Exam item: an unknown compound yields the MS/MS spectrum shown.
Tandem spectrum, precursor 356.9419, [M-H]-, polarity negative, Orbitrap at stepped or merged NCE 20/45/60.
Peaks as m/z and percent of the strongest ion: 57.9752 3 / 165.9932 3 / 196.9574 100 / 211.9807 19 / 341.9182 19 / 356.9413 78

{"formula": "C14H9Cl3N2OS", "smiles": "CSc1nc2cc(Oc3cccc(Cl)c3Cl)c(Cl)cc2[nH]1", "name": "Triclabendazole"}
